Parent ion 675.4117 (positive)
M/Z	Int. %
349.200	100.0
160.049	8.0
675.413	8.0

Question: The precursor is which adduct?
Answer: [2M+Na]+
Question: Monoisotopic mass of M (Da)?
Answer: 326.2107
Question: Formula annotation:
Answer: C19H26N4O
Question: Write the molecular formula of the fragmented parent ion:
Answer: C38H52N8NaO2+
Question: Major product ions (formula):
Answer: 349.200 C19H26N4NaO+; 160.049 C6H7N3NaO+
Question: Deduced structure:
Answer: Cc1cc(NC(=O)N2CCC(C)(C)C(c3ccccc3)C2)nn1C
Question: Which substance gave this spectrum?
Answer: N-(1,5-dimethyl-1H-pyrazol-3-yl)-4,4-dimethyl-3-phenylpiperidine-1-carboxamide
Question: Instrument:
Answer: Bruker timsTOF Pro 2
Question: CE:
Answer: stepped 20/40/60 eV
Question: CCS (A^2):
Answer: 276.0
